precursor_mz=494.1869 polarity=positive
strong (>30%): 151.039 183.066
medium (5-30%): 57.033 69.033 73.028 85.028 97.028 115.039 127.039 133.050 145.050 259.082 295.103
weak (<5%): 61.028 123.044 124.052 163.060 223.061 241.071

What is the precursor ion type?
[M+NH4]+
Molecular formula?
C20H28O13
Name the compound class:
Organooxygen compounds / Carbohydrates and carbohydrate conjugates
Tentative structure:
COC(=O)c1ccc(OC)cc1OC1OC(COC2OCC(O)C(O)C2O)C(O)C(O)C1O
Identity:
Primeverin
Instrument:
Orbitrap ID-X
Collision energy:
NCE 15/20/60 merged
